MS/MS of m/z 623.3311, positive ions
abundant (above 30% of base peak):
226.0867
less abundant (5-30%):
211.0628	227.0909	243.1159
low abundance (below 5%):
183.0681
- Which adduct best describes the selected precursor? [2M+H]+
- Chemical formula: C18H21N3O2
- Molecule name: 1-{2-[(3-methoxyphenyl)amino]benzoyl}pyrrolidin-3-amine
- What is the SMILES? COc1cccc(Nc2ccccc2C(=O)N2CCC(N)C2)c1
- Which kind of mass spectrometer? Bruker timsTOF Pro 2
- Collision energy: 60 eV
- Collision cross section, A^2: 234.6
